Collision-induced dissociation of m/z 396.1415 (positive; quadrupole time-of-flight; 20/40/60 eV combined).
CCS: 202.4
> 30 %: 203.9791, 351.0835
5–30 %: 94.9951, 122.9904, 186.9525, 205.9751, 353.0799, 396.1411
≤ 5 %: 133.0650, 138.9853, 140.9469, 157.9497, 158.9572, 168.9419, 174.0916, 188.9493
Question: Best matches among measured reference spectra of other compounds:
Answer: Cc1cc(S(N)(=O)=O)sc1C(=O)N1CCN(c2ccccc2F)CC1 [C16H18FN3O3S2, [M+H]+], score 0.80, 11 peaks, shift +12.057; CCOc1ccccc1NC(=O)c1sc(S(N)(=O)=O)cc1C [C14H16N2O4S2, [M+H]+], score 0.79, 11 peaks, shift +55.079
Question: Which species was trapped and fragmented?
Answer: [M+H]+
Question: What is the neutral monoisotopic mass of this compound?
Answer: 395.1337
Question: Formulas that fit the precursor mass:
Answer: C18H25N3O3S2 (+1.2 ppm), C13H26ClN7OS2 (+3.4 ppm), C12H25ClF3N5O2S (-6.9 ppm), C17H24F3NO4S (-9.1 ppm); 132 CHNOPSFCl formulas within 10 ppm
Question: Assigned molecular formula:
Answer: C18H25N3O3S2
Question: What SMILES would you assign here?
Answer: CCc1ccc(C(CNC(=O)c2sc(S(N)(=O)=O)cc2C)N(C)C)cc1
